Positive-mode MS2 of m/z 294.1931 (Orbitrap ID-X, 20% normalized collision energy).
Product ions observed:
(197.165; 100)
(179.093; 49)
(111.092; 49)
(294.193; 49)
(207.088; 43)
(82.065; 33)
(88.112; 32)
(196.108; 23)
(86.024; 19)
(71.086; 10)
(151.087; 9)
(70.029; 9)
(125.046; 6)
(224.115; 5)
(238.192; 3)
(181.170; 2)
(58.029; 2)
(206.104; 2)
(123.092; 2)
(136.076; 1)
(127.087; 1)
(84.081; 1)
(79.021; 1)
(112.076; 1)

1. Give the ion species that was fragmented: [M+H]+
2. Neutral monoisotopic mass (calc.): 293.1852
3. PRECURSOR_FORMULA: C14H24N5O2+
4. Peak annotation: 197.165 C11H21N2O+, 179.093 C8H11N4O+, 111.092 C6H11N2+
5. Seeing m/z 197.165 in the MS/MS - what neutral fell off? C3H3N3O
6. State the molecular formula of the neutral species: C14H23N5O2
7. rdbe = 6
8. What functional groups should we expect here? amide; piperidine
9. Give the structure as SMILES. C(C)(C)C(C)NC(=O)C1CCN(C(=O)c2cn[nH]n2)CC1
